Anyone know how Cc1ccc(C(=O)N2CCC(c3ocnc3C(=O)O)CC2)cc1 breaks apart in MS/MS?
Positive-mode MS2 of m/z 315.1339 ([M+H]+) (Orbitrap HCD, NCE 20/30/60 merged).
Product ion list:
(315.134;6) C17H19N2O4+ | (271.144;21) C16H19N2O2+ | (253.133;3) C16H17N2O+ | (243.149;8) C15H19N2O+ | (179.082;2) C9H11N2O2+ | (119.049;100) C8H7O+ | (109.064;18) | (91.054;27) C7H7+ | (81.070;5)
